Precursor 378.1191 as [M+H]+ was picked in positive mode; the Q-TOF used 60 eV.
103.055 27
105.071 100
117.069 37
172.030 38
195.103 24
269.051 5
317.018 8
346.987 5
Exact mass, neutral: 377.1119
Which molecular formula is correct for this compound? C19H23NO3S2
Top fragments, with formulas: 117.069 C9H9+, 105.071 C8H9+, 103.055 C8H7+
Structural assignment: CC(C)c1ccc(CN(C(=O)c2cccs2)C2CCS(=O)(=O)C2)cc1
